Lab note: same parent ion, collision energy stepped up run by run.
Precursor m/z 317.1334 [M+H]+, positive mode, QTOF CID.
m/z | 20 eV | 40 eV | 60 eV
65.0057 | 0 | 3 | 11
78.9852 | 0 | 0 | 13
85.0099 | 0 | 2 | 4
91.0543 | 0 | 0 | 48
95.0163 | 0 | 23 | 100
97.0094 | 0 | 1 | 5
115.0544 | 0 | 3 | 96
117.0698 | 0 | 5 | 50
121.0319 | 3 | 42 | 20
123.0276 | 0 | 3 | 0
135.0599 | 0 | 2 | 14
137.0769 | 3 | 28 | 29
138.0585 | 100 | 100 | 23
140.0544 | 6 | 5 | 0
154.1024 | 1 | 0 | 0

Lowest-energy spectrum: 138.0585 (C4H12NO2S+) on top. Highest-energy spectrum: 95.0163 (C2H7O2S+) on top.
Fragments	138.0585 C4H12NO2S+; 137.0769 C9H10F+; 135.0599 C9H8F+; 121.0319 C4H9O2S+; 117.0698 C9H9+; 115.0544 C9H7+; 95.0163 C2H7O2S+; 91.0543 C7H7+
Formula	C14H21FN2O3S
Smiles	Cc1cc(F)ccc1CCNC(=O)NC(C)CS(C)(=O)=O
